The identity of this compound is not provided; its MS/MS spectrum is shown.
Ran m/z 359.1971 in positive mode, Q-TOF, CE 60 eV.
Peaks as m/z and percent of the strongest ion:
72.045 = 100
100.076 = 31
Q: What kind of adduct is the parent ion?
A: [M+H]+
Q: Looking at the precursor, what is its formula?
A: C20H27N2O4+
Q: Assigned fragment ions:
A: 100.076 C5H10NO+, 72.045 C3H6NO+
Q: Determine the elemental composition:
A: C20H26N2O4
Q: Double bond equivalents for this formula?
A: 9
Q: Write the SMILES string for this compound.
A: c12cccc(OC(=O)N(CC)CC)c1cccc2OC(=O)N(CC)CC
